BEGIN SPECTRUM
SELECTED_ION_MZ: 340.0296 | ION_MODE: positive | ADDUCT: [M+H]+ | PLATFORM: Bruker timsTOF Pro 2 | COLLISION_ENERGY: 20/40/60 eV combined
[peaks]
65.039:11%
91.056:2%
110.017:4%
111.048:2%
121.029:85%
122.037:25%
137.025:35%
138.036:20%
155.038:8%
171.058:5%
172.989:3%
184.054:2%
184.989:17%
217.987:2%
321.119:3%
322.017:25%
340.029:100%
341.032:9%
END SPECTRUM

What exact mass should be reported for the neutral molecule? 339.0213
Ion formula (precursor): C14H11FNO6S+
Which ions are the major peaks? 322.017 C14H9FNO5S+; 184.989 C7H5O4S+; 138.036 C7H5FNO+; 121.029 C7H5O2+; 65.039 C5H5+
Peak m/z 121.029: C7H5O2+
Which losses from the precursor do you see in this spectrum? H2O (water) to 322.017
Based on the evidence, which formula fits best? C14H10FNO6S
Sum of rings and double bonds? 10
Anyone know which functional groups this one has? carboxylic acid; aniline nitrogen; sulfonamide; benzene ring; aryl fluoride
Write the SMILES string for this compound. O=C(O)c1ccc(NS(=O)(=O)c2ccc3c(c2)OCO3)cc1F
Putative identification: 4-(1,3-dioxaindane-5-sulfonamido)-2-fluorobenzoic acid
